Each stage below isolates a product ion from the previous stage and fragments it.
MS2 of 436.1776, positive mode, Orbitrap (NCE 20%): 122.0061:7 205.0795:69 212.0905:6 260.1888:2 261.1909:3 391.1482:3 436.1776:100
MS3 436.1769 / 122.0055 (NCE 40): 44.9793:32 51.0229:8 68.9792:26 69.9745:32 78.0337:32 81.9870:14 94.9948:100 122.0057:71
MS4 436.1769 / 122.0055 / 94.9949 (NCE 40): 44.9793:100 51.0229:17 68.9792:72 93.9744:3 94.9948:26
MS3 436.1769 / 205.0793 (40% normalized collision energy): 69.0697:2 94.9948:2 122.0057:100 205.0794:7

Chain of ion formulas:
C21H25F3N5S+, minus C15H21F3N4 gives C6H4NS+, minus CHN gives C5H3S+
C21H25F3N5S+, minus C10H12F3N3 gives C11H13N2S+
Q: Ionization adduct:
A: [M+H]+
Q: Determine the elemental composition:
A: C21H24F3N5S
Q: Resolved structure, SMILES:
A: N#Cc1ccc(CN2CCC(N3CCN(c4cccc(C(F)(F)F)n4)CC3)CC2)s1
